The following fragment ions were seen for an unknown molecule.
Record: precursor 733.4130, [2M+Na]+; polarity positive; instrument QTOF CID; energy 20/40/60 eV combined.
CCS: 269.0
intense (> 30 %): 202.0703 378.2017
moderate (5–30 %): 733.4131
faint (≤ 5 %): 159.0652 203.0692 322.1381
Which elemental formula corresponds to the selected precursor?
C36H50N14NaO2+
Write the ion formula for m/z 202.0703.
C7H9N5NaO+
Q: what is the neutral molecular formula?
C18H25N7O
Proposed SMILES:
CC1(C)CN(C(=O)c2nc3n(n2)CCCN3)C1c1nccn1CC1CC1
